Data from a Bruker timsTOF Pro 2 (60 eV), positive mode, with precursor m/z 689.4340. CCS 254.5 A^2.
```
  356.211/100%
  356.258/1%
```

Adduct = [2M+Na]+
Formula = C19H28FN3O
Fragments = 356.211 C19H28FN3NaO+
